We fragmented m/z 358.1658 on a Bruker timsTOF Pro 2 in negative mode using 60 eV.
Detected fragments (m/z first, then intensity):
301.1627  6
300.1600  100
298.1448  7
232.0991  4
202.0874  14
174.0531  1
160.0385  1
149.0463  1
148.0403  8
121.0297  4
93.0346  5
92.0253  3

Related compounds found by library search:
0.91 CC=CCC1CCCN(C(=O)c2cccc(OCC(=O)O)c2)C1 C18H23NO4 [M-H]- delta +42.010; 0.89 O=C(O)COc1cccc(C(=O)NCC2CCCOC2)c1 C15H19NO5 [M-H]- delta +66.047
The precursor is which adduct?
[M-H]-
Elemental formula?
C20H25NO5
Fragment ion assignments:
300.1600 C18H22NO3-, 202.0874 C12H12NO2-, 148.0403 C8H6NO2-
Chemical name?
rac-2-(3-{[(3aR,6aR)-hexahydro-1H-spiro[cyclopenta[b]pyrrole-3,4'-oxan]-1-yl]carbonyl}phenoxy)acetic acid
Molecular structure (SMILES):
O=C(O)COc1cccc(C(=O)N2CC3(CCOCC3)C3CCCC32)c1
